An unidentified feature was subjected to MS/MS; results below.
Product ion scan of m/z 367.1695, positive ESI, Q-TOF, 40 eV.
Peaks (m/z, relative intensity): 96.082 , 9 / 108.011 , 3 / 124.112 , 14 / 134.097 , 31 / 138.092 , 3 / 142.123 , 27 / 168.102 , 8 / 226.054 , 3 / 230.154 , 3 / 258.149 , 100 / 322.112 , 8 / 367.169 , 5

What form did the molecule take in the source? [M+H]+
Neutral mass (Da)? 366.1613
Identify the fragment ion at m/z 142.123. C8H16NO+
Best-fit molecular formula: C18H26N2O4S
Sum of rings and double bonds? 7
Structural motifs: amide, sulfonamide, benzene ring, pyrrolidine
Connectivity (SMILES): O1CCCC2(CCN(C(=O)Cc3ccc(S(=O)(=O)N(C)C)cc3)C2)C1
